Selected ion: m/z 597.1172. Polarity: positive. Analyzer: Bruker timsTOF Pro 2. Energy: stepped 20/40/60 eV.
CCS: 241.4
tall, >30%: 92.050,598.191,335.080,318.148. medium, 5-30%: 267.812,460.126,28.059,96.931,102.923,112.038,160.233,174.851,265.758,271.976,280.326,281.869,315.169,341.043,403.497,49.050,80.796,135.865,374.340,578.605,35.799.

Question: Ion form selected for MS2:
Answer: [2M+Na]+
Question: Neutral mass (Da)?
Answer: 287.0650
Question: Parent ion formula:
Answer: C24H34N2NaO6S4+
Question: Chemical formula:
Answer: C12H17NO3S2
Question: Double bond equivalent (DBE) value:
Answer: 5
Question: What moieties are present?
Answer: sulfonamide; morpholine; thiophene
Question: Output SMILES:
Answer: CC1(c2ccc(S(=O)(=O)N3CCOCC3)s2)CC1
